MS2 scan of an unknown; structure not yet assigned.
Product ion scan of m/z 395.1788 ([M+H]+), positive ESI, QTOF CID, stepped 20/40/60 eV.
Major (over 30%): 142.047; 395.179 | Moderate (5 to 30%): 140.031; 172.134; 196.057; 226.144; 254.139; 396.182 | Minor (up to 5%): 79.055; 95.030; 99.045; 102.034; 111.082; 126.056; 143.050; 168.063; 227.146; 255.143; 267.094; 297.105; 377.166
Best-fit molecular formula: C20H24F2N2O4. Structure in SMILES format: O=C(C1CC(=O)N(c2c(F)cccc2F)C1)N1CCOCC2(CCOCC2)C1. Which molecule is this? 1-(2,6-difluorophenyl)-4-{3,8-dioxa-11-azaspiro[5.6]dodecane-11-carbonyl}pyrrolidin-2-one.
